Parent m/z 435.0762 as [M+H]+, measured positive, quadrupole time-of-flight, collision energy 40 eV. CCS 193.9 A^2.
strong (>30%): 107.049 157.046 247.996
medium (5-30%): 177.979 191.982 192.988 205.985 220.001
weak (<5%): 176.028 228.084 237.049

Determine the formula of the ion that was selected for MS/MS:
C19H17F2N4O2S2+
Candidate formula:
C19H16F2N4O2S2
Substructure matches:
amide, thioether, benzene ring, thiazole
Proposed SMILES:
CN(Cc1ccc(OC(F)F)cc1)C(=O)CSc1nnc2sc3ccccc3n12
